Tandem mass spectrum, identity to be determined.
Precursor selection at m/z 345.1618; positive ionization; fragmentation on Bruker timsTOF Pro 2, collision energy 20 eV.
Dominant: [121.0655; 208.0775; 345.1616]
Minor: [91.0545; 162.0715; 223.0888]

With [M+H]+ as the ion type, we get M = 345.1618 - 1.0073 = 344.1545.
Against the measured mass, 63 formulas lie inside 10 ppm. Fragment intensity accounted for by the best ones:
C12H21FN8OS +0.6 ppm, 100%
C16H22F2N2O4 -0.7 ppm, 100%
C19H21FN2O3 +2.6 ppm, 100%
C11H20N8O5 -3.3 ppm, 100%
C19H24N2O2S -3.9 ppm, 100%
Both C19H21FN2O3 and C11H20N8O5 annotate the same product ions, yet the formula is C19H21FN2O3 (+2.6 ppm, RDBE 10).
Major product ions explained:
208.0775 C11H11FNO2+, loss of C8H11NO
162.0715 C10H9FN+, loss of C9H13NO3
91.0545 C7H7+, loss of C12H15FN2O3; benzyl/tropylium
Substructures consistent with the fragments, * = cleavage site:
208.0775 *C(=O)c1cc(F)ccc1N1CCOCC1
91.0545 *Cc1ccccc1*
Identified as 5-fluoro-N-[(2-methoxyphenyl)methyl]-2-(morpholin-4-yl)benzamide (C19H21FN2O3); SMILES: COc1ccccc1CNC(=O)c1cc(F)ccc1N1CCOCC1
